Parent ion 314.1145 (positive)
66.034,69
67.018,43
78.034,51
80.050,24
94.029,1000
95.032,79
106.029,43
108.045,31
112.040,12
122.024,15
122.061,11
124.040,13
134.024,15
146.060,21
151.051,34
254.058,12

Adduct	[M+H]+
Neutral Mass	313.1063
Candidate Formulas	C8H17ClFN7O3 (+2.2 ppm), C16H15N3O4 (+3.1 ppm), C10H16N7O3P (+6.4 ppm), C7H14F3N9S (+8.7 ppm); 45 CHNOPSFCl formulas within 10 ppm
Formula	C16H15N3O4
Groups	amide; benzene ring; pyridine
Smiles	CC(C)Oc1cccnc1C(=O)Nc1ccc2oc(=O)[nH]c2c1
Instrument	Bruker timsTOF Pro 2
Collision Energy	60 eV
Ccs	176.9
